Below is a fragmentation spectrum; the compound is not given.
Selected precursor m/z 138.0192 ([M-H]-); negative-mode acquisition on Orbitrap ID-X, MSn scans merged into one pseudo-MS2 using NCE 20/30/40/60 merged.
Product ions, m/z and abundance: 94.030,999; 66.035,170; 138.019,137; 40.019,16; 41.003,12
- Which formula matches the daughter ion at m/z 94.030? C5H4NO-
- What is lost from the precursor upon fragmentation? CO2 (carbon dioxide) to 94.030
- Formula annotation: C6H5NO3
- Total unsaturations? 5
- To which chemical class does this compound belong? Organoheterocyclic compounds > Pyridines and derivatives > Pyridinecarboxylic acids and derivatives
- Biosynthetic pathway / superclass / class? Amino acids and Peptides / Small peptides / Aminoacids
- Compound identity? 3-HYDROXYPICOLINIC ACID
- SMILES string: O=C(O)c1ncccc1O
